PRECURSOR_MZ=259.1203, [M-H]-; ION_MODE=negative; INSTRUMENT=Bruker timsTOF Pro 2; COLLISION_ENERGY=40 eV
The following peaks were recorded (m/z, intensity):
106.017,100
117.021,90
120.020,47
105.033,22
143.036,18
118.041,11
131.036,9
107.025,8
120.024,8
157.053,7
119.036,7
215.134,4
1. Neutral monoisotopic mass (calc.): 260.1273
2. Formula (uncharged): C13H16N4O2
3. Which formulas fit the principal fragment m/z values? 215.134 C12H15N4-, 157.053 C8H5N4-, 107.025 C5H3N2O-
4. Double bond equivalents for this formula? 8
5. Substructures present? amide; nitrile; pyrimidine
6. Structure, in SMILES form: N#Cc1cncn(CC(=O)N2CCCCCC2)c1=O
